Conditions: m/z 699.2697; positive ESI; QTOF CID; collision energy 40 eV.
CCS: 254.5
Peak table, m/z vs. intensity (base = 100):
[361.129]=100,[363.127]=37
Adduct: [2M+Na]+
Formula: C17H23ClN2O3
Rdbe: 7
